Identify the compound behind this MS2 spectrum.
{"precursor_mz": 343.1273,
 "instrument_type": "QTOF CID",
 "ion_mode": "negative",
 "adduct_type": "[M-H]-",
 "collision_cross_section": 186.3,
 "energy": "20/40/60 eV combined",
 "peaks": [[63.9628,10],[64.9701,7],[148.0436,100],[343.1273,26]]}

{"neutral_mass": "344.1341", "precursor_ion": "C14H23N4O2S2-", "fragments": "148.0436 C5H10NO2S-, 64.9701 HO2S-, 63.9628 O2S-", "formula": "C14H24N4O2S2", "smiles": "CCc1nsc(N2CCCC(S(=O)(=O)NC3CCCC3)C2)n1"}
